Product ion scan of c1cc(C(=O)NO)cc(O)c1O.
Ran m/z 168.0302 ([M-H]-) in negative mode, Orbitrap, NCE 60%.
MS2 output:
108.0212:100[C6H4O2-] 41.9981:99[CNO-] 41.0029:25 111.0084:12 124.0162:10 91.0185:7[C6H3O-] 123.0084:6 66.0344:5 109.0290:4[C6H5O2-] 51.0236:4 95.0135:4 139.0032:4 83.0135:3 40.0189:3
